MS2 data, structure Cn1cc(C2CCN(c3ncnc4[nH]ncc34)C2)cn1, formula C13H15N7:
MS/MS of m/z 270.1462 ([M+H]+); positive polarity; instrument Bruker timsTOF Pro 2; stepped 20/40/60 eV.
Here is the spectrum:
big peaks, >30%	148.062 [C6H6N5+], 270.146 [C13H16N7+]
mid-size peaks, 5-30%	95.061 [C5H7N2+], 119.036 [C5H3N4+], 135.092 [C8H11N2+]
small peaks, <5%	93.045 [C5H5N2+], 94.065 [C6H8N+], 121.052 [C5H5N4+]
